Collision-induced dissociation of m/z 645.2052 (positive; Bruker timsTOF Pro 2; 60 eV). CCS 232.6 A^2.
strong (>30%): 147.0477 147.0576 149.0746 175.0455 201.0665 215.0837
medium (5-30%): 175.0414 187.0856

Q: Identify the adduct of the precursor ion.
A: [2M+H]+
Q: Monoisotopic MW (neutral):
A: 322.0987
Q: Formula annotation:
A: C15H18N2O4S
Q: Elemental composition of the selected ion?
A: C30H37N4O8S2+
Q: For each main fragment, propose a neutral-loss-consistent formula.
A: 201.0665 C11H9N2O2+, 175.0414 C7H11O3S+, 147.0477 C6H11O2S+
Q: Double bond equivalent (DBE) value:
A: 8
Q: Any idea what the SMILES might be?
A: c12ccccc1N(C(=O)CC1(CS(C)(=O)=O)CC1)CC(=O)N2
